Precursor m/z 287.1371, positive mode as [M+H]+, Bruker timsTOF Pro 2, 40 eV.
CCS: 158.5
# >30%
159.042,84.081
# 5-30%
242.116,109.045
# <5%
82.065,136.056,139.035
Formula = C14H17F3N2O
Precursor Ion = C14H18F3N2O+
Rdbe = 6
Smiles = c1(CNC2CCCCNC2=O)ccccc1C(F)(F)F
